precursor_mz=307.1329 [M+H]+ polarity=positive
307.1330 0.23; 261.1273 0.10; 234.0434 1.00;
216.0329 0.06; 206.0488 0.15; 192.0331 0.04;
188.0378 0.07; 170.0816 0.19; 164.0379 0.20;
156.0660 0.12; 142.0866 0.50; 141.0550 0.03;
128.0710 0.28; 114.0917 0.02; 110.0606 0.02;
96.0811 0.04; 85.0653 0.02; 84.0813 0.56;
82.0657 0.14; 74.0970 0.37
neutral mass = 306.1249
formula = C12H22N2O5S
smiles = CCN(CC)S(=O)(=O)CC(=O)N1CCC(C)(C(=O)O)C1
name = 1-[2-(diethylsulfamoyl)acetyl]-3-methylpyrrolidine-3-carboxylic acid
instrument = Bruker timsTOF Pro 2
collision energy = stepped 20/40/60 eV
ccs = 168.8
